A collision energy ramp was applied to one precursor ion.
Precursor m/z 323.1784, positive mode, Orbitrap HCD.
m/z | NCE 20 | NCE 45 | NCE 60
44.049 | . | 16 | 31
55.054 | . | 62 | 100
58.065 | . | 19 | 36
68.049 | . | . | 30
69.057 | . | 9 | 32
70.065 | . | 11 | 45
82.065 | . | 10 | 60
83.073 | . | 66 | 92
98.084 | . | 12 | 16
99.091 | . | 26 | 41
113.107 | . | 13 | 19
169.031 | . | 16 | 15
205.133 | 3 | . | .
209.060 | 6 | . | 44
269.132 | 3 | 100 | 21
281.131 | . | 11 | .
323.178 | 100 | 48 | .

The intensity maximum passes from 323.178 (C17H27N2O2S+) at low energy to 55.054 (C4H7+) at high energy.
Which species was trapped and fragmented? [M+H]+. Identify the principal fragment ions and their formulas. 281.131 C14H21N2O2S+; 269.132 C13H21N2O2S+; 169.031 C8H9O2S+; 113.107 C6H13N2+; 99.091 C5H11N2+; 98.084 C5H10N2+; 83.073 C5H9N+; 82.065 C5H8N+. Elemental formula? C17H26N2O2S. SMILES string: Cc1ccc(S(=O)(=O)N2CCCN(C3CCC3)CC2)cc1C.
